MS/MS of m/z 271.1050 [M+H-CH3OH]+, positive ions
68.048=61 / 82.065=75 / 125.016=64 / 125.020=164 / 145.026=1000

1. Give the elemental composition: C14H17F3N2O2
2. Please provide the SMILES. COCC1(C(N)=O)CCCN1Cc1cc(F)c(F)c(F)c1
3. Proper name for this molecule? 2-(methoxymethyl)-1-[(3,4,5-trifluorophenyl)methyl]pyrrolidine-2-carboxamide
4. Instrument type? Bruker timsTOF Pro 2
5. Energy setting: 40 eV
6. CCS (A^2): 155.7
